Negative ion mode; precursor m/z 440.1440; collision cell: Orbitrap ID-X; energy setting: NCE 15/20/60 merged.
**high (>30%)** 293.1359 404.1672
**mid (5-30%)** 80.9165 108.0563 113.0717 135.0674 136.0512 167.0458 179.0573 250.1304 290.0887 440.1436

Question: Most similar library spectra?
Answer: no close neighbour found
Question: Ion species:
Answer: [M+Cl]-
Question: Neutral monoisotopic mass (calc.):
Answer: 405.1761
Question: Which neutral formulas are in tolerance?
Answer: C12H23F4N7O4 (-0.4 ppm), C17H34ClF2NOS2 (+1.9 ppm), C17H23N7O5 (-3.6 ppm), C25H27NO2S (-4.1 ppm); 57 CHNOPSFCl formulas within 5 ppm
Question: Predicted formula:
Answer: C17H23N7O5
Question: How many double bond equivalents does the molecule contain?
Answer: 10
Question: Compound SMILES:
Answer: CN1C(=O)CC(C(=O)NC(Cc2cnc[nH]2)C(=O)N2CCCC2C(N)=O)NC1=O
Question: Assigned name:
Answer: Taltirelin
